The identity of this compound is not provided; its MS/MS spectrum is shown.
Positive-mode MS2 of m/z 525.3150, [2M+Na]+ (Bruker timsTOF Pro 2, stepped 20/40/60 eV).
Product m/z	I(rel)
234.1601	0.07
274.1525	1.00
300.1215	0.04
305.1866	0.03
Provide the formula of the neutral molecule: C13H21N3O2. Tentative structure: C(=O)(NCC1(O)CCCCCC1)c1cnn(C)c1.
